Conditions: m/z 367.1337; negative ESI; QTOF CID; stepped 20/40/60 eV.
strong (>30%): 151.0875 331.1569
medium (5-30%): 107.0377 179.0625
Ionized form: [M+Cl]-. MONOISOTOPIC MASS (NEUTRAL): 332.1649. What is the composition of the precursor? C17H21ClFN4O2-. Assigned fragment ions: 331.1569 C17H20FN4O2-, 179.0625 C9H8FN2O-, 151.0875 C8H11N2O-. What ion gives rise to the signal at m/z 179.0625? C9H8FN2O-. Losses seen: ClH (hydrogen chloride) to 331.1569. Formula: C17H21FN4O2. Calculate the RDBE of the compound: 9. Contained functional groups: amide, tertiary amine, pyridine, pyrrolidine, aryl fluoride. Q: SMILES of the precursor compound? CN(C)Cc1cc(OC2CCN(C(=O)c3cc(F)c[nH]3)C2)ccn1.
